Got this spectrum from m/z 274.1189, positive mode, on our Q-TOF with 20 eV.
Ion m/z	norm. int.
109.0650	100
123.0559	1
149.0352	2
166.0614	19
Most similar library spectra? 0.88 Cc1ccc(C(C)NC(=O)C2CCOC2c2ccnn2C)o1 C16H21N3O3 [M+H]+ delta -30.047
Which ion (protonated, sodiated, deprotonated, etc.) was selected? [M+H]+
Formulas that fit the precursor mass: C6H17ClFN7O2 (0.0 ppm), C14H15N3O3 (+1.0 ppm), C7H21ClN5O2P (-1.9 ppm), C11H16FN3O4 (-3.2 ppm), C8H20ClN3O5 (+9.1 ppm); 26 CHNOPSFCl formulas within 10 ppm
What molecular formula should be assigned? C14H15N3O3
Main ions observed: 166.0614 C7H8N3O2+; 109.0650 C7H9O+
Substructures: furan
Candidate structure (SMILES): Cc1cc(CNc2nnc(-c3ccoc3C)o2)c(C)o1
